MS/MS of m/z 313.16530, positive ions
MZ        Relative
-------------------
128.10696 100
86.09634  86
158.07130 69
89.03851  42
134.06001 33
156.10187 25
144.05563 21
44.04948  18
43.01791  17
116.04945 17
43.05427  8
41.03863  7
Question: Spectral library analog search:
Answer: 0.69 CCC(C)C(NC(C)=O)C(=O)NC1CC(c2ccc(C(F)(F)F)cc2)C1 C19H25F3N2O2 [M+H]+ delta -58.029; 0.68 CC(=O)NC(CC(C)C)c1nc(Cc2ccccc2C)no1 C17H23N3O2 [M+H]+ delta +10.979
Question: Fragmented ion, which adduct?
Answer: [M+H]+
Question: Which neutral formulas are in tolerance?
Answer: C17H20N4O2 (-1.9 ppm), C16H24O6 (+2.4 ppm), C10H20N10S (-4.1 ppm); 16 CHNOPSFCl formulas within 5 ppm
Question: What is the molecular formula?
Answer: C17H20N4O2
Question: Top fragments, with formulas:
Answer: 158.07130 C9H8N3+; 128.10696 C7H14NO+; 116.04945 C8H6N+; 86.09634 C5H12N+; 44.04948 C2H6N+; 43.05427 C3H7+; 43.01791 C2H3O+; 41.03863 C3H5+
Question: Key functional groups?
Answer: amide, benzene ring, indole
Question: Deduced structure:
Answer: CC(=O)NC(CC(C)C)c1nc(-c2ccc3[nH]ccc3c2)no1
Question: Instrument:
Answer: Orbitrap ID-X, MSn scans merged into one pseudo-MS2
Question: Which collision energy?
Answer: merged NCE 15/20/40/60
